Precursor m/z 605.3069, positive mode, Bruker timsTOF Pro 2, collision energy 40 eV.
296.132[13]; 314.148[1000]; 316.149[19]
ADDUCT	[2M+Na]+
NEUTRAL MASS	291.1583
FORMULA	C15H21N3O3
